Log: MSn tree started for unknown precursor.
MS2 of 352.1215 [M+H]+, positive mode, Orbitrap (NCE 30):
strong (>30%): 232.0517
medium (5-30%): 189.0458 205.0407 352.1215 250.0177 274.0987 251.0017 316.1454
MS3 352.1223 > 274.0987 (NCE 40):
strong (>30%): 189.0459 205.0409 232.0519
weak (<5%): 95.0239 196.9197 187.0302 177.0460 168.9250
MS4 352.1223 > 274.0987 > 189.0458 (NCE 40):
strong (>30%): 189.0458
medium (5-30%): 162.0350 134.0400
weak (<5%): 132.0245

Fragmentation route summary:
C17H20ClFN3O2+ -(C3H7Cl)-> C14H13FN3O2+ -(C4H7NO)-> C10H6FN2O+
Question: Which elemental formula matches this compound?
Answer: C17H19ClFN3O2
Question: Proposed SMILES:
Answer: CC(C)N(C(=O)c1cc(F)ccc1Oc1cncnc1Cl)C(C)C
Question: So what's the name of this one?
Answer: 2-((4-Chloropyrimidin-5-yl)oxy)-5-fluoro-N,N-diisopropylbenzamide
